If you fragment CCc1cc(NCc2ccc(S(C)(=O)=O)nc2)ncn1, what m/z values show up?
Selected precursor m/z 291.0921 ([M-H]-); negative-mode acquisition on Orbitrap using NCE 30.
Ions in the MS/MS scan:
strong (>30%): 78.986 156.013 291.093
medium (5-30%): 63.962 92.051 212.107 227.131
weak (<5%): 134.073
